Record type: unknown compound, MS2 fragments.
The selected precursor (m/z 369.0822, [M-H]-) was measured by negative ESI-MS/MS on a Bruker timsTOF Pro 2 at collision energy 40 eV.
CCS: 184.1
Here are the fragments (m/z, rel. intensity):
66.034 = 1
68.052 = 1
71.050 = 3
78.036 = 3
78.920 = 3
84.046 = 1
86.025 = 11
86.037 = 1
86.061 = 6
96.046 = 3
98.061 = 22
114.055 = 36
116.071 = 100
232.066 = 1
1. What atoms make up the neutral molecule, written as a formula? C16H23BrN2O3
2. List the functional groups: alcohol; urea; benzene ring; pyrrolidine; aryl bromide
3. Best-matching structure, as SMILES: CC(CCc1ccc(Br)cc1)NC(=O)N1CC(O)CC1CO
4. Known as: (2S,4S)-N-[4-(4-bromophenyl)butan-2-yl]-4-hydroxy-2-(hydroxymethyl)pyrrolidine-1-carboxamide
